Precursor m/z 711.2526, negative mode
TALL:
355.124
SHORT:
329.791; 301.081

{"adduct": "[2M-H]-", "formula": "C18H20N4O2S", "rdbe": "11", "instrument": "Bruker timsTOF Pro 2", "collision_energy": "20/40/60 eV combined"}
